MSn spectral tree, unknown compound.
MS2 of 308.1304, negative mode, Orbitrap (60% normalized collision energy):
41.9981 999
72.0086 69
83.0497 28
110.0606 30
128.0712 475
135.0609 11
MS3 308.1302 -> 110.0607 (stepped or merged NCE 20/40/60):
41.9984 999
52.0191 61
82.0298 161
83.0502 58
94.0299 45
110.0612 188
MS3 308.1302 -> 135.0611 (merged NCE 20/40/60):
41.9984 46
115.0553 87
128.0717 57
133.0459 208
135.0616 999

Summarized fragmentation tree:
C16H19FNO4- -(C10H11FO3)-> C6H8NO-
C16H19FNO4- -(C7H11NO4)-> C9H8F-
By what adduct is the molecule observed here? [M-H]-
MolecularFormula: C16H20FNO4
Q: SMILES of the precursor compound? c1cc(F)cc(CC(CNC(=O)C2CCCCO2)C(=O)O)c1
